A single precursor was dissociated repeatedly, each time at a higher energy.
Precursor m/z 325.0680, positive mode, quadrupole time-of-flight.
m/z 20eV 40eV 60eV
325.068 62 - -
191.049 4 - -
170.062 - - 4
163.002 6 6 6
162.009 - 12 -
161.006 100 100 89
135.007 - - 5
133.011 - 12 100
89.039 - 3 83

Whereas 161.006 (C9H5OS+) is the most intense fragment under gentle conditions, 133.011 (C8H5S+) prevails under harsh ones.
adduct	[M+H]+
formula	C14H16N2O3S2
smiles	NS(=O)(=O)CC1CCN(C(=O)c2cc3ccccc3s2)C1
